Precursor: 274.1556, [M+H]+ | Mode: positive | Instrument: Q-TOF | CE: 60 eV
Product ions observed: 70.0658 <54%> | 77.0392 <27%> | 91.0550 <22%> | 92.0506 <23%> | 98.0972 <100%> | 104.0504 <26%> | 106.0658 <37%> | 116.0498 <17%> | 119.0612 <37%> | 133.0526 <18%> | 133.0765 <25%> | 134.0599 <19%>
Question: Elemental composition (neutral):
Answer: C15H19N3O2
Question: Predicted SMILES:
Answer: C1CC1N(CC)CC(=O)Nc1ccc2c(c1)CC(=O)N2
